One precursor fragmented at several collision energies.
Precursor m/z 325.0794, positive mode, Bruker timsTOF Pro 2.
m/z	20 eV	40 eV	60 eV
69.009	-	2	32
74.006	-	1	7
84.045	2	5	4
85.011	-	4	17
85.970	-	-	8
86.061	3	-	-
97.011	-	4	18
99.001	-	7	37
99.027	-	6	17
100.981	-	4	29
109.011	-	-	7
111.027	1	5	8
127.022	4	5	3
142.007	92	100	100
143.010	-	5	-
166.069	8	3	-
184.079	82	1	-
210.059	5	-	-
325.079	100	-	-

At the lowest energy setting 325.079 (C13H17N4O2S2+) is the base peak; at the highest, 142.007 (C4H4N3OS+) is.
Precursor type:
[M+H]+
Elemental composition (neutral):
C13H16N4O2S2
Deduced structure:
Cc1nnc(NC(=O)N2CC(C)OC(c3ccsc3)C2)s1
Compound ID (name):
2-methyl-N-(5-methyl-1,3,4-thiadiazol-2-yl)-6-(thiophen-3-yl)morpholine-4-carboxamide
